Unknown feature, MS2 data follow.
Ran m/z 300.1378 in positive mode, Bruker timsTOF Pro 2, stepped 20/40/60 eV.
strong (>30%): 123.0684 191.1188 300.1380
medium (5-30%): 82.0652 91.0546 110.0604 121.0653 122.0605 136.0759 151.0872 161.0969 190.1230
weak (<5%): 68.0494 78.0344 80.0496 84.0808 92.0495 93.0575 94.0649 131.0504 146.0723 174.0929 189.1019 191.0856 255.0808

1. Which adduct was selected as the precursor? [M+H]+
2. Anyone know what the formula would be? C13H21N3O3S
3. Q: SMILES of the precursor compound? CCNS(=O)(=O)C1CCN(Cc2cc(OC)ccn2)C1
4. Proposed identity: N-ethyl-1-[(4-methoxypyridin-2-yl)methyl]pyrrolidine-3-sulfonamide
